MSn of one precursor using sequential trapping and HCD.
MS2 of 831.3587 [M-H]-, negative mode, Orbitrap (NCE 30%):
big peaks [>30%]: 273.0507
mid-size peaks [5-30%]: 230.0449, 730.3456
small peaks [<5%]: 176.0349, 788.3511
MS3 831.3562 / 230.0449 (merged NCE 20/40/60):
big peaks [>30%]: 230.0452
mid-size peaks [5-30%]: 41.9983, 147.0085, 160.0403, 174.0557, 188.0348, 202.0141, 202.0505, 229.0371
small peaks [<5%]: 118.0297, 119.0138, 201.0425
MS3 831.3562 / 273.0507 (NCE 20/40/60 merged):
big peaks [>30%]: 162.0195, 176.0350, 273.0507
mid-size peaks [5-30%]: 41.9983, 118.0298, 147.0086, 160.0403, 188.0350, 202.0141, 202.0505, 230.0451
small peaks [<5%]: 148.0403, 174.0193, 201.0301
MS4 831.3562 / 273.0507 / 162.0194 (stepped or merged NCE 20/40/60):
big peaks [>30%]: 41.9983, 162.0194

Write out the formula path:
C43H47N10O8-, minus C30H38N8O3 gives C13H9N2O5-
FORMULA: C43H48N10O8
SMILES: c1ccc2c(c1OCC(=O)NCCCCN1CCN(c3ccc(Nc4ncc5c(C)c(C(C)=O)c(=O)n(C6CCCC6)c5n4)nc3)CC1)C(=O)N(C1CCC(=O)NC1=O)C2=O
NAME: BSJ-03-204
